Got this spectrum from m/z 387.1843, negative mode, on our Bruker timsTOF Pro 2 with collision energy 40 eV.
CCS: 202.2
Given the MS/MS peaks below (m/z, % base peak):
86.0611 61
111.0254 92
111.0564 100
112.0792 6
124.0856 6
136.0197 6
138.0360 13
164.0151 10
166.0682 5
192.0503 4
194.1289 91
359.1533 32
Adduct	[M-H]-
Neutral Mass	388.1911
Precursor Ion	C20H24FN4O3-
Fragments	359.1533 C18H20FN4O3-, 194.1289 C10H16N3O-, 166.0682 C9H9FNO-, 164.0151 C8H3FNO2-, 138.0360 C7H5FNO-, 111.0564 C5H7N2O-, 111.0254 C6H4FO-, 86.0611 C4H8NO-
Formula	C20H25FN4O3
Smiles	CC(C)c1nc(C2CCN(C(=O)NC3CCOc4ccc(F)cc43)CC2)no1
Name	N-(6-fluoro-3,4-dihydro-2H-1-benzopyran-4-yl)-4-[5-(propan-2-yl)-1,2,4-oxadiazol-3-yl]piperidine-1-carboxamide
